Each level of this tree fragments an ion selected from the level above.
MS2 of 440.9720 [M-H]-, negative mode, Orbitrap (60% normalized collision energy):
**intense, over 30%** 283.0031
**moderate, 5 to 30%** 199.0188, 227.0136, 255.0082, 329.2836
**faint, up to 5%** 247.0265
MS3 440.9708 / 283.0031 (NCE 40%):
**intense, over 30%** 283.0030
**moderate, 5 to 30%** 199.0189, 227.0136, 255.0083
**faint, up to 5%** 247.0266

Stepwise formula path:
C17H11Cl2N2O6S-, minus C7H4Cl2 gives C10H7N2O6S-
Formula	C17H12Cl2N2O6S
Smiles	CS(=O)(=O)Oc1ccc2c(NC(N)=O)c(C(=O)c3ccc(Cl)cc3Cl)oc2c1
Name	Lirimilast
